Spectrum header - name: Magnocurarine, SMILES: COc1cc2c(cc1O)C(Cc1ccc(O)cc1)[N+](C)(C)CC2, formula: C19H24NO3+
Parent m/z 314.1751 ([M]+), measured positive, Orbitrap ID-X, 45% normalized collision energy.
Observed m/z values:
58.065,"100"[C3H8N+]  107.049,"30"[C7H7O+]  121.064,"4"[C8H9O+]  137.059,"3"[C8H9O2+]  143.049,"3"[C10H7O+]  145.064,"3"[C10H9O+]  175.075,"6"[C11H11O2+]  192.102,"2"[C11H14NO2+]  209.096,"3"[C15H13O+]  237.091,"4"[C16H13O2+]  269.117,"3"[C17H17O3+]  314.175,"3"[C19H24NO3+]
